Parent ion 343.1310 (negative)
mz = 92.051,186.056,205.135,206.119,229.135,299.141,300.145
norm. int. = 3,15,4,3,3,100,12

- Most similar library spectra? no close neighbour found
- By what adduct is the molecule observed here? [M-H]-
- Exact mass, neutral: 344.1372
- What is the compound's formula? C18H20N2O5
- Looking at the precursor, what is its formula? C18H19N2O5-
- Identify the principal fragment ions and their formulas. 299.141 C17H19N2O3-; 205.135 C12H17N2O-; 186.056 C11H8NO2-
- Neutral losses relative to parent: CO2 (carbon dioxide) to 299.141
- Suggested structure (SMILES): CCC(C)(C)NC(=O)c1ccc(NC(=O)c2ccc(C(=O)O)o2)cc1
- Instrument: Bruker timsTOF Pro 2
- CE: stepped 20/40/60 eV
- CCS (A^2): 189.8
